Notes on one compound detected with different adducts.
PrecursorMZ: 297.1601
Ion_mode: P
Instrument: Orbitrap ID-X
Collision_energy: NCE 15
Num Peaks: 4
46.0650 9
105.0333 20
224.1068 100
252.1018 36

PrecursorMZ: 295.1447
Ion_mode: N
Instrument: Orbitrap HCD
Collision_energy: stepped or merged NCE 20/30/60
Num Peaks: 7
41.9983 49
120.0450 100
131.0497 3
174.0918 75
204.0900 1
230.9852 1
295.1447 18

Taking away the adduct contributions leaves 296.1528 from 297.1601 as [M+H]+, 296.1520 from 295.1447 as [M-H]-.
Question: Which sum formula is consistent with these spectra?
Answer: C18H20N2O2
Question: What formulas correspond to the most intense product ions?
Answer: from the [M-H]- precursor, 174.0918 C11H12NO-; 120.0450 C7H6NO-; 41.9983 CNO-
Question: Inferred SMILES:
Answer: CCNC(=O)C(Cc1ccccc1)NC(=O)c1ccccc1
